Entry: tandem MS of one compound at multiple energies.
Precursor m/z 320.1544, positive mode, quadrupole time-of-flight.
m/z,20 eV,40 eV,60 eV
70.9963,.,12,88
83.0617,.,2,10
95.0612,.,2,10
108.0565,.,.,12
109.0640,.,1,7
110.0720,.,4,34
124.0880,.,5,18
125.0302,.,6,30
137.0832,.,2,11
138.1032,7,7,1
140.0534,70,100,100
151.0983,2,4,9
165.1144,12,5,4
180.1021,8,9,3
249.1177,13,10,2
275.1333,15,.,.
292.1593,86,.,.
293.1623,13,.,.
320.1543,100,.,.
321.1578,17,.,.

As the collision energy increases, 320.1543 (C15H22N5OS+) gives way to 140.0534 (C7H10NS+) as the dominant ion.
{"adduct": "[M+H]+", "fragments": "292.1593 C14H22N5S+, 275.1333 C14H19N4S+, 165.1144 C8H13N4+, 140.0534 C7H10NS+, 137.0832 C6H9N4+, 125.0302 C6H7NS+, 124.0880 C6H10N3+, 110.0720 C5H8N3+", "formula": "C15H21N5OS", "smiles": "CCCc1nc(CN2CCN(c3cnn(C)c3)C(=O)C2)cs1"}
